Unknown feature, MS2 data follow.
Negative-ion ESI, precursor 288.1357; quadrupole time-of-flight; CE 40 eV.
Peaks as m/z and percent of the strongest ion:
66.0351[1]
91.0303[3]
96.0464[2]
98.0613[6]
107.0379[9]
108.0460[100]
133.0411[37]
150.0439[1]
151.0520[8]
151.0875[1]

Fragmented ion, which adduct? [M-H]-. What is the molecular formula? C15H19N3O3. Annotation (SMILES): CCc1noc(CC)c1CNC(=O)c1ccc(O)nc1C. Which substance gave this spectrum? N-[(3,5-diethyl-1,2-oxazol-4-yl)methyl]-6-hydroxy-2-methylpyridine-3-carboxamide.
